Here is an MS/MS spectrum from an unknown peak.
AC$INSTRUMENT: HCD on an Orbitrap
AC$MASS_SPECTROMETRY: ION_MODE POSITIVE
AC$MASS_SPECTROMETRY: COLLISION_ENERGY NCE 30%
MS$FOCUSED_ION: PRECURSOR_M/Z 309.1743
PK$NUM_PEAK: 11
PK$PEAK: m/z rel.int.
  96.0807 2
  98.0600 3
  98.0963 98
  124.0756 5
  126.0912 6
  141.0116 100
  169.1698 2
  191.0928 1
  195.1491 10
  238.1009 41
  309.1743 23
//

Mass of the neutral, [M+H]+ basis: 309.1743 - 1.0073 = 308.1670 Da
Mass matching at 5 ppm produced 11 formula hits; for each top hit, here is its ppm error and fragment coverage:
C15H24N4OS -0.2 ppm, 100%
C14H26ClFN2O2 +1.1 ppm, 94%
C12H22F2N4O3 +3.3 ppm, 47%
C17H25ClN2O +4.8 ppm, 47%
Highest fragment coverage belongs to C15H24N4OS, which deviates by -0.2 ppm and has RDBE 6.
Identify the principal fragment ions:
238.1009 C11H16N3OS+, loss of pyrrolidine (C4H9N)
195.1491 C11H19N2O+, loss of C4H6N2S
141.0116 C5H5N2OS+, loss of C10H20N2
126.0912 C7H12NO+, loss of C8H13N3S
98.0963 C6H12N+, loss of C9H13N3OS
Fragment-to-structure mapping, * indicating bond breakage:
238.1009 *C1CCCN(C(=O)c2cnc(NC)s2)CC1
195.1491 *C(=O)N1CCCC(N2CCCC2)CC1
141.0116 *C(=O)c1cnc(NC)s1
126.0912 *C(=O)N1CCCC(*)CC1
The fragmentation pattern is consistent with CNc1ncc(C(=O)N2CCCC(N3CCCC3)CC2)s1, formula C15H24N4OS.
